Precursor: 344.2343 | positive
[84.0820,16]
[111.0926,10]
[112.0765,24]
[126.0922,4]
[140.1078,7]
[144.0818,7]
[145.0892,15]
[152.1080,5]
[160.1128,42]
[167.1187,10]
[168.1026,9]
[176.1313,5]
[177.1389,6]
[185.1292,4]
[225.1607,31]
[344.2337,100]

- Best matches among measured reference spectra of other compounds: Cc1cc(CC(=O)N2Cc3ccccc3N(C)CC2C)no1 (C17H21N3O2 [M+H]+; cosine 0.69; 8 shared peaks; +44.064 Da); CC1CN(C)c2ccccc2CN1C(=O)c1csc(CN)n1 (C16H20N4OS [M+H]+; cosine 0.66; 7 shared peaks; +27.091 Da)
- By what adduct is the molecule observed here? [M+H]+
- Formulas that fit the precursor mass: C15H32F3N3S (+0.3 ppm), C20H29N3O2 (+3.0 ppm), C10H27F2N9O2 (+4.2 ppm), C15H27F2N7 (-7.5 ppm), C25H29N (-8.7 ppm); 19 CHNOPSFCl formulas within 10 ppm
- Top-ranked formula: C20H29N3O2
- Product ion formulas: 225.1607 C12H21N2O2+; 168.1026 C9H14NO2+; 167.1187 C9H15N2O+; 160.1128 C11H14N+; 145.0892 C10H11N+; 112.0765 C6H10NO+; 111.0926 C6H11N2+; 84.0820 C5H10N+
- What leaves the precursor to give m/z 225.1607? C8H9N
- Inferred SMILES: c1ccc2c(c1)CN(C(=O)C1CCCN(C(=O)CC)C1)C(C)CN2C
- Instrument: Bruker timsTOF Pro 2
- Collision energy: 20/40/60 eV combined
- Collision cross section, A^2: 176.2
